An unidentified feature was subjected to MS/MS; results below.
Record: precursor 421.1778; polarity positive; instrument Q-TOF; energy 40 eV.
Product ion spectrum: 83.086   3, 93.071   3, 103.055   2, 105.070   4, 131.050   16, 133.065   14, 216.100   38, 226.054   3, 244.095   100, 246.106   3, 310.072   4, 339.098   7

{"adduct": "[M+H]+", "formula": "C19H27F3N2O3S", "name": "N-cyclohexyl-3,4-dimethyl-5-(methylsulfamoyl)-N-(3,3,3-trifluoropropyl)benzamide", "smiles": "C(F)(F)(F)CCN(C(=O)c1cc(C)c(C)c(S(=O)(=O)NC)c1)C1CCCCC1"}
